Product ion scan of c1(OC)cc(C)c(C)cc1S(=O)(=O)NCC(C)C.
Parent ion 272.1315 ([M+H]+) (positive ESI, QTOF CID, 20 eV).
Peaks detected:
{mz:79.0542 int:4 | mz:91.0546 int:3 (C7H7+) | mz:105.0701 int:21 (C8H9+) | mz:107.0858 int:19 (C8H11+) | mz:135.0809 int:16 (C9H11O+) | mz:151.0760 int:25 | mz:199.0431 int:100 (C9H11O3S+) | mz:201.0405 int:7}
CCS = 160.9
